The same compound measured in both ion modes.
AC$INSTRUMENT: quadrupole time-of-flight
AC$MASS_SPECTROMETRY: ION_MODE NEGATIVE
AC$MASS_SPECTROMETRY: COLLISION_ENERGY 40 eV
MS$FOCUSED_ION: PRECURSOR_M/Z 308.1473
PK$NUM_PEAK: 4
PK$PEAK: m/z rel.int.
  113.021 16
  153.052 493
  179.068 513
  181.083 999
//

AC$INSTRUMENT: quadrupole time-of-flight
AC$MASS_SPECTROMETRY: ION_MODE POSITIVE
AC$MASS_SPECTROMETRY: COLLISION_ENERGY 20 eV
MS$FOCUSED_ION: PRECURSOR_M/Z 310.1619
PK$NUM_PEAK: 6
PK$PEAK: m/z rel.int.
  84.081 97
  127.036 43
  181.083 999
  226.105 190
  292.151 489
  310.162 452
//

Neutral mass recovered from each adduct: 309.1546 from 308.1473 as [M-H]-; 309.1546 from 310.1619 as [M+H]+.
Give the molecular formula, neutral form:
C17H21F2NO2
MS2 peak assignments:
from the [M-H]- precursor, 181.083 C11H11F2-, 179.068 C11H9F2-, 153.052 C9H7F2-
Putative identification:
1-(3,5-difluorophenyl)-N-[(1R,2R)-2-hydroxycyclopentyl]cyclopentane-1-carboxamide
Translate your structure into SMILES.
O=C(NC1CCCC1O)C1(c2cc(F)cc(F)c2)CCCC1
